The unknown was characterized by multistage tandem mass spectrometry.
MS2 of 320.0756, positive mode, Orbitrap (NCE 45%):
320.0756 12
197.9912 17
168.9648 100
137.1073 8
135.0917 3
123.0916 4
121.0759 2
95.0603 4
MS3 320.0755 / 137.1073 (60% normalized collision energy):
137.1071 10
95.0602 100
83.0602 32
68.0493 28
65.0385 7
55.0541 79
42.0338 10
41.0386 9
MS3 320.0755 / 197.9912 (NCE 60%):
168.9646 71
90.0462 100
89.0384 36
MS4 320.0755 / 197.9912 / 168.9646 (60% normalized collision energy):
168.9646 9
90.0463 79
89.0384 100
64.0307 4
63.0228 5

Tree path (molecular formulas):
C15H19BrN3+, minus C7H6BrN gives C8H13N2+
C15H19BrN3+, minus C7H10N2 gives C8H9BrN+, minus CH3N gives C7H6Br+
Adduct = [M+H]+
Formula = C15H18BrN3
Name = 1-({1-[(3-bromophenyl)methyl]azetidin-3-yl}methyl)-4-methyl-1H-pyrazole
Smiles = Cc1cnn(CC2CN(Cc3cccc(Br)c3)C2)c1
